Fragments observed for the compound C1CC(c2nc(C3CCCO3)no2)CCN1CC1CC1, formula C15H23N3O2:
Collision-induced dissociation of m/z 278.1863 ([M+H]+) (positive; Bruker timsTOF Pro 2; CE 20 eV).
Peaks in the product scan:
peak_mz:
71.049 112.076 154.098 166.123 208.145 278.187
Intensity:
29 72 29 246 1000 508
Collision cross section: 162.4
